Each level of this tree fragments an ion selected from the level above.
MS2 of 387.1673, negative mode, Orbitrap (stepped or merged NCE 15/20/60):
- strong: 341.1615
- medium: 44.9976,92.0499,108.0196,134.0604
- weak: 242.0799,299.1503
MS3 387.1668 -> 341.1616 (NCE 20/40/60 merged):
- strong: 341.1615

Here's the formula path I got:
C19H23N4O5- -(CH2O2)-> C18H21N4O3-
1. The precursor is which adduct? [M+HCOO]-
2. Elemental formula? C18H22N4O3
3. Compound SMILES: CC(=O)Nc1ccc(C(=O)Nc2cnn(CC3CCOCC3)c2)cc1
